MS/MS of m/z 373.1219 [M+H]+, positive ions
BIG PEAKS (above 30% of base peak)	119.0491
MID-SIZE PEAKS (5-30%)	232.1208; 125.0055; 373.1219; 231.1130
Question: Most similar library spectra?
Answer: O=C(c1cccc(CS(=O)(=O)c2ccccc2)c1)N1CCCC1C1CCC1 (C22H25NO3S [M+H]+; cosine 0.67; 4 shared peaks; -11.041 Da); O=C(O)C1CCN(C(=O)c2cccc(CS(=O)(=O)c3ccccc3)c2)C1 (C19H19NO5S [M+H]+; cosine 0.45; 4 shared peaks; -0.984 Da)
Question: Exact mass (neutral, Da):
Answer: 372.1144
Question: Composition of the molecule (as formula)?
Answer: C19H20N2O4S
Question: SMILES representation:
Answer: c1(S(=O)(=O)c2ccccc2)nc(-c2ccccc2C)oc1NCCOC
Question: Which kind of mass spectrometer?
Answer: Orbitrap ID-X
Question: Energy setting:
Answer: NCE 15%
